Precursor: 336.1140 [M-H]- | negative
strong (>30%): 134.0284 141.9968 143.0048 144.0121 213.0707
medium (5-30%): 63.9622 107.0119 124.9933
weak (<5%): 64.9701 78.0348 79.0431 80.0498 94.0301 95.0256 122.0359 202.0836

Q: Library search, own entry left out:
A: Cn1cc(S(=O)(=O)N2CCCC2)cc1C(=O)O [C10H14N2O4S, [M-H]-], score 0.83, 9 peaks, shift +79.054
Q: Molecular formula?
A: C14H19N5O3S
Q: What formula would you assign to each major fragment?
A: 213.0707 C9H13N2O2S-, 141.9968 C5H4NO2S-, 134.0284 C4H8NO2S-
Q: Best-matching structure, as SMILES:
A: Cn1cc(NC(=O)c2cc(S(=O)(=O)N3CCCC3)cn2C)cn1
Q: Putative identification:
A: 1-methyl-N-(1-methyl-1H-pyrazol-4-yl)-4-(pyrrolidine-1-sulfonyl)-1H-pyrrole-2-carboxamide
Q: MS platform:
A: Bruker timsTOF Pro 2
Q: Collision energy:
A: 40 eV
Q: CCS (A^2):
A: 184.3
